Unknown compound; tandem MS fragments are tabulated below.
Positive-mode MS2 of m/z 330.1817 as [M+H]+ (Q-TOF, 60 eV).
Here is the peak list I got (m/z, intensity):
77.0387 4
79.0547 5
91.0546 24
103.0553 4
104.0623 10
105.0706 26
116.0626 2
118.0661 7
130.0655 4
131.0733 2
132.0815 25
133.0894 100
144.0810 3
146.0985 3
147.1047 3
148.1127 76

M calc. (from [M+H]+): 330.1817 - 1.0073 = 329.1744 Da
35 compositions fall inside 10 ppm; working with C18H23N3O3 (+1.5 ppm; RDBE 9).
With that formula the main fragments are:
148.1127 C10H14N+, loss of C8H10N2O3
133.0894 C9H11N+, loss of C9H13N2O3
132.0815 C9H10N+, loss of C9H14N2O3
118.0661 C8H8N+, loss of C10H16N2O3
105.0706 C8H9+, loss of C10H15N3O3
104.0623 C8H8+, loss of C10H16N3O3
91.0546 C7H7+, loss of C11H17N3O3; benzyl/tropylium
Proposed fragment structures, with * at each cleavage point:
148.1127 *C(Cc1ccccc1)N(C)C
105.0706 *C(*)Cc1ccccc1
104.0623 *C(*)Cc1ccccc1
91.0546 *Cc1ccccc1
Pretty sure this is N(C)(C)C(Cc1ccccc1)C(=O)N1CC(c2cc(CO)on2)C1 - formula checks out as C18H23N3O3.
